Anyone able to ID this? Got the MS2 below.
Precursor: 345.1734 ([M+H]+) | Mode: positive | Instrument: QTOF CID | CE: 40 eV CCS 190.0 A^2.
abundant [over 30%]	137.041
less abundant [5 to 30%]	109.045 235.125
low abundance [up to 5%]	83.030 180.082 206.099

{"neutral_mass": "344.1649", "precursor_ion": "C18H22FN4O2+", "fragments": "235.125 C13H16FN2O+, 180.082 C10H11FNO+, 137.041 C8H6FO+, 109.045 C7H6F+", "diagnostic_ions": "109.045 = fluorobenzyl", "formula": "C18H21FN4O2", "rdbe": "10", "groups": "amide; tertiary amine; benzene ring; piperazine; aryl fluoride", "smiles": "Cc1ccc(F)cc1C(=O)N1CCN(Cc2noc(C3CC3)n2)CC1"}
